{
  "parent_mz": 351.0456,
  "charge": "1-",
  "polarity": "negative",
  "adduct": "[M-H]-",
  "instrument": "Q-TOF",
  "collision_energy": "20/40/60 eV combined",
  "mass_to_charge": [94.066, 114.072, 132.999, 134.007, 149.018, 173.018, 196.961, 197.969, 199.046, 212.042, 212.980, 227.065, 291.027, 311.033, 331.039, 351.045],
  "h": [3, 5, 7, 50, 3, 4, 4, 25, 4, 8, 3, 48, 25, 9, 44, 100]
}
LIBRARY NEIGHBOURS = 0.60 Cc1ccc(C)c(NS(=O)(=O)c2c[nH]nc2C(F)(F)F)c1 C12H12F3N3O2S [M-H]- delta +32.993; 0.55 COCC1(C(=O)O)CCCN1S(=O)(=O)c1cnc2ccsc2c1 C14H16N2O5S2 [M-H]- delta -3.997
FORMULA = C13H15F3N2O2S2
FRAGMENTS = 331.039 C13H13F2N2O2S2-; 311.033 C13H12FN2O2S2-; 291.027 C13H11N2O2S2-; 197.969 C7H4NO2S2-; 134.007 C7H4NS-
GROUPS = sulfonamide; pyridine; thiophene; trifluoromethyl
SMILES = FC(F)(F)CC(CC)CNS(=O)(=O)c1cnc2ccsc2c1
